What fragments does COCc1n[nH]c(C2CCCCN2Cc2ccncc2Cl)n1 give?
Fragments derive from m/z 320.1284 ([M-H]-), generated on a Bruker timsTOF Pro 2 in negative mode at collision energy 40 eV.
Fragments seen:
major (above 30% of base peak)	138.0669 [C6H8N3O-]
moderate (5-30%)	92.0490 [C6H6N-] 94.0410 [C4H4N3-] 106.0398 [C5H4N3-] 119.0613 [C7H7N2-] 125.0583 126.0115 [C6H5ClN-] 151.0753 152.0830 [C7H10N3O-] 164.0832 [C8H10N3O-] 193.1089 [C9H13N4O-] 198.1046 207.1246 [C10H15N4O-]
minor (below 5%)	96.0567 [C4H6N3-] 108.0560 [C5H6N3-] 117.0449 [C7H5N2-] 120.0554 [C6H6N3-] 143.0616 [C9H7N2-] 198.1002 284.1546
CCS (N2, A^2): 200.9
